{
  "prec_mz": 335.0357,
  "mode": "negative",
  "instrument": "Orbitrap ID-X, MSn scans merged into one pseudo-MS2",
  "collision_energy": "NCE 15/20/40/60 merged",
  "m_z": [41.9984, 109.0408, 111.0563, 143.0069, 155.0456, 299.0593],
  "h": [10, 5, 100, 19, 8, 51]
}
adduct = [M+Cl]-
formula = C13H14ClFN2O3
name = [1-(2-chloro-4-fluorobenzyl)-3-oxo-2-piperazinyl]acetic acid
smiles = O=C(O)CC1C(=O)NCCN1Cc1ccc(F)cc1Cl
